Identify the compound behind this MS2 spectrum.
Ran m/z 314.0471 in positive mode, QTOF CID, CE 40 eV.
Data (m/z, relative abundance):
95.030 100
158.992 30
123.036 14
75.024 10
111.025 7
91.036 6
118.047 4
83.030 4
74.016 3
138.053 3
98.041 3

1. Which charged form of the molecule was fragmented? [M+H]+
2. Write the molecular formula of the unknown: C11H11F4NO3S
3. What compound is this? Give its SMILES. C1(NS(=O)(=O)c2ccccc2F)(C(F)(F)F)CCOC1
